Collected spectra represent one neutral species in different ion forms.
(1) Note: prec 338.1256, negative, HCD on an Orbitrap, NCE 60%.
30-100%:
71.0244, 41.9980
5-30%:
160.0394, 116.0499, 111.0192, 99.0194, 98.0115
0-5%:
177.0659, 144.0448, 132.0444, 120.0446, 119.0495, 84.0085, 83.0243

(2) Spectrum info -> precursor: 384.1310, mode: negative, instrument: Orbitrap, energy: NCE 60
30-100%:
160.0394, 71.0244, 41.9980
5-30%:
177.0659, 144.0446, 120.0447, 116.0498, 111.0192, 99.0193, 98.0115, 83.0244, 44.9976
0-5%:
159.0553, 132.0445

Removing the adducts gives 339.1329 from 338.1256 as [M-H]-, 339.1328 from 384.1310 as [M+HCOO]-.
Formula	C17H17N5O3
Fragments	from the [M-H]- precursor, 116.0499 C8H6N-, 99.0194 C3H3N2O2-, 71.0244 C2H3N2O-, 41.9980 CNO-
Smiles	c1ccccc1C(=O)NCC(=O)NCc1nc(-c2cccn2C)no1
